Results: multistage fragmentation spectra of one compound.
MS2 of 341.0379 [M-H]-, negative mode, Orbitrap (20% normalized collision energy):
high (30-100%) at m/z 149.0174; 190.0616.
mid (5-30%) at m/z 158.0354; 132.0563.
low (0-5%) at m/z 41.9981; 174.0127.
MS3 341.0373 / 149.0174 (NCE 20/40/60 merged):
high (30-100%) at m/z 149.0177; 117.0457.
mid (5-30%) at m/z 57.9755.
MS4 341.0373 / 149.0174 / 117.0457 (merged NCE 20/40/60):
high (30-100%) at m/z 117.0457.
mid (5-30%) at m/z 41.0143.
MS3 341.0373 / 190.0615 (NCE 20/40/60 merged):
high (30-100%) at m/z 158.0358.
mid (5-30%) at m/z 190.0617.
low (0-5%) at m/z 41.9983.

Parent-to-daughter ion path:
C12H13N4O4S2-, minus C5H8N2O4S gives C7H5N2S-, minus S gives C7H5N2-
C12H13N4O4S2-, minus C3H5NO2S2 gives C9H8N3O2-
Formula	C12H14N4O4S2
Class	Benzene and substituted derivatives
Smiles	COC(=O)N=C(S)Nc1ccccc1NC(S)=NC(=O)OC
